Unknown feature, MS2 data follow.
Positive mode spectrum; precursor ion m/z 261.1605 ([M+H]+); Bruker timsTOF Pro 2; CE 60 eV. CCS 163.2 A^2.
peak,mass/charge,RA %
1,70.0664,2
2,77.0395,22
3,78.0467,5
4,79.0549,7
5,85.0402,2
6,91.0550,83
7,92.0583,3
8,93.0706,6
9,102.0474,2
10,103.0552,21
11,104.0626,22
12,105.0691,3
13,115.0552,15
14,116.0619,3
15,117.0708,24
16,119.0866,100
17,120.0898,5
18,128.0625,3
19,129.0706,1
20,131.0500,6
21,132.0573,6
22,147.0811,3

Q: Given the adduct [M+H]+, what is the neutral mass? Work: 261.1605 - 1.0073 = 260.1532 Da.
Even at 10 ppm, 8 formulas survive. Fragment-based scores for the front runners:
C8H20N8S +0.2 ppm, 43%
C12H21FN2O3 -1.5 ppm, 9%
C15H20N2O2 +2.9 ppm, 99%
C8H17FN8O +8.8 ppm, 93%
C15H20N2O2 (+2.9 ppm, RDBE 7) gives the best fit to the product ions.
Candidate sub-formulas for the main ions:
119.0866 C9H11+, loss of C6H10N2O2
117.0708 C9H9+, loss of C6H12N2O2
115.0552 C9H7+, loss of C6H14N2O2
104.0626 C8H8+, loss of C7H13N2O2
103.0552 C8H7+, loss of C7H14N2O2
93.0706 C7H9+, loss of C8H12N2O2
91.0550 C7H7+, loss of C8H14N2O2; benzyl/tropylium
79.0549 C6H7+, loss of C9H14N2O2
77.0395 C6H5+, loss of C9H16N2O2; phenyl
Product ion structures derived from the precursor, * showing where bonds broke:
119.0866 *Cc1cc(C)c(C)cc1*
117.0708 *Cc1cc(C)c(C)cc1*
115.0552 *Cc1cc(C)c(C)cc1*
104.0626 *c1cc(C)c(C)cc1*
Final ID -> Cc1cc2c(cc1C)OC(C(=O)N1CCC(N)C1)C2 | C15H20N2O2
Record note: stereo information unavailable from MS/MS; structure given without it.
